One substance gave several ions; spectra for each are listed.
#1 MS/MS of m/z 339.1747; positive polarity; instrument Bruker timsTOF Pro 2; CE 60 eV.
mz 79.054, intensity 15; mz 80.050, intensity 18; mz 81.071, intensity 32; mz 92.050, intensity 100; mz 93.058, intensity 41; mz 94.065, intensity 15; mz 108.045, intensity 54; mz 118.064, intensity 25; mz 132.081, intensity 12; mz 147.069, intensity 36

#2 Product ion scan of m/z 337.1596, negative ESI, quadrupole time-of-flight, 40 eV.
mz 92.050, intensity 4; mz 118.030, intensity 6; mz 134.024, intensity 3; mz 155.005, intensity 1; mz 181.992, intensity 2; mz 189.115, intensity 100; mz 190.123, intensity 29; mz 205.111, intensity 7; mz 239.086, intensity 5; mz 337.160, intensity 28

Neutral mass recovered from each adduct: 338.1674 from 339.1747 as [M+H]+, 338.1669 from 337.1596 as [M-H]-.
Determine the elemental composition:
C17H26N2O3S
Fragmentation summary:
from the [M+H]+ precursor, 147.069 C9H9NO+, 118.064 C8H8N+, 93.058 C6H7N+, 92.050 C6H6N+, 81.071 C6H9+
SMILES:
CC(C)CCC(=O)Nc1ccc(S(=O)(=O)NC2CCCC2)cc1
